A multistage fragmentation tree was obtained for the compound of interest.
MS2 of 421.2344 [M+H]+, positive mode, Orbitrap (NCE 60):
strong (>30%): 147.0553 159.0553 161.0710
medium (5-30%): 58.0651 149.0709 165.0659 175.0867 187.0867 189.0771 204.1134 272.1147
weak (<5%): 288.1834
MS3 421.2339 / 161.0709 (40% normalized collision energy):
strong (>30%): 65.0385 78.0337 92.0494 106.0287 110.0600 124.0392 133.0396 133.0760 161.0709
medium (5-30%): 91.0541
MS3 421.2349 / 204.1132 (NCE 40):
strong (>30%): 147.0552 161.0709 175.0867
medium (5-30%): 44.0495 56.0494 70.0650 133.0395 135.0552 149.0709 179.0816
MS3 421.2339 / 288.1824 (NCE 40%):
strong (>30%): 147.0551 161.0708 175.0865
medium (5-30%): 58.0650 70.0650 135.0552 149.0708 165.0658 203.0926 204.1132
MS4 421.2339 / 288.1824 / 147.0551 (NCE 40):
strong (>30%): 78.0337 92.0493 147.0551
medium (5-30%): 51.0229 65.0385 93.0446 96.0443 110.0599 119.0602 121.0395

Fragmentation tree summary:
C23H29N6O2+, minus C14H20N4O gives C9H9N2O+
C23H29N6O2+, minus C12H15N3O gives C11H14N3O+
C23H29N6O2+, minus C8H7NO gives C15H22N5O+, minus C7H15N3 gives C8H7N2O+
{"formula": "C23H28N6O2", "smiles": "CC(C)c1noc(-c2cccnc2N2CCCN(C(=O)NCc3ccccc3)CC2)n1", "name": "N-BENZYL-4-{3-[3-(PROPAN-2-YL)-1,2,4-OXADIAZOL-5-YL]PYRIDIN-2-YL}-1,4-DIAZEPANE-1-CARBOXAMIDE"}
